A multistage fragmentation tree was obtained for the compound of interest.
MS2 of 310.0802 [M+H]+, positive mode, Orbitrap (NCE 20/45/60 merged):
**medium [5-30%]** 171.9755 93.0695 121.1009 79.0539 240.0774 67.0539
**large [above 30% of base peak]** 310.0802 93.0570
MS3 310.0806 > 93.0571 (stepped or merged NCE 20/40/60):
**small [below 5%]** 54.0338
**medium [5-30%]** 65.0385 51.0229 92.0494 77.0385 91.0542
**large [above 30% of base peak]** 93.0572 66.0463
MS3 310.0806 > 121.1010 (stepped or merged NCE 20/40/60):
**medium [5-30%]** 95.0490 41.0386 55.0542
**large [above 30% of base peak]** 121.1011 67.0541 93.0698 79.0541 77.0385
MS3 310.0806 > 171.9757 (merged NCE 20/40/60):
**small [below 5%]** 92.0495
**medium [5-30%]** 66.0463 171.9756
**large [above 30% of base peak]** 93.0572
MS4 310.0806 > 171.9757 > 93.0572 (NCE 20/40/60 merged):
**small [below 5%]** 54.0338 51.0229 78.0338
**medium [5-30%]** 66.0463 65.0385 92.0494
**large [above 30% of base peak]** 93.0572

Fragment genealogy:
C15H21BrNO+ -(C9H14BrO)-> C6H7N+
C15H21BrNO+ -(C6H8BrNO)-> C9H13+
C15H21BrNO+ -(C9H14O)-> C6H7BrN+ -(Br)-> C6H7N+
formula: C15H20BrNO
smiles: O=C(CCC1CCCCC1)Nc1cccc(Br)c1
